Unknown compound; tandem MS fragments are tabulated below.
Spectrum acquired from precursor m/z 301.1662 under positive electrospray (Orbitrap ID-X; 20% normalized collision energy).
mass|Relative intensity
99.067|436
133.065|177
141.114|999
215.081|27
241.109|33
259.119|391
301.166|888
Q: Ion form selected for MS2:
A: [M+H]+
Q: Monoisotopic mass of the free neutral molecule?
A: 300.1586
Q: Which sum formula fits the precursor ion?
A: C16H21N4O2+
Q: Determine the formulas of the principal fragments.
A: 259.119 C13H15N4O2+; 241.109 C13H13N4O+; 141.114 C6H13N4+; 133.065 C9H9O+; 99.067 C3H7N4+
Q: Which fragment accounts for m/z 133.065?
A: C9H9O+
Q: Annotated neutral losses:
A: C3H6 (propene) to 259.119
Q: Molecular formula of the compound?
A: C16H20N4O2
Q: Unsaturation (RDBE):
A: 9
Q: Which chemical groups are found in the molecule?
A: amide; benzene ring
Q: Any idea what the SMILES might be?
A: n1cn(C(C)C)c(CNC(=O)C2CCOc3ccccc32)n1
Q: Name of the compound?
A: N-{[4-(propan-2-yl)-4H-1,2,4-triazol-3-yl]methyl}-3,4-dihydro-2H-1-benzopyran-4-carboxamide
